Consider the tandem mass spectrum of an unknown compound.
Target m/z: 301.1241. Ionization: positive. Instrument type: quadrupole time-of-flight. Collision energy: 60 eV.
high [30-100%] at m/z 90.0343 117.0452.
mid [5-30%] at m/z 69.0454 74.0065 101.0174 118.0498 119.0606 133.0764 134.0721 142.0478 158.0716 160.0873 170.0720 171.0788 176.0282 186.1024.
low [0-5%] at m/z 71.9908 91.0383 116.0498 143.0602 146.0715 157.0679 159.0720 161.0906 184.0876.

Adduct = [M+H]+
Formula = C14H16N6S
Smiles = Cc1cc(C#N)cc(N2CCN(c3nc(C)ns3)CC2)n1
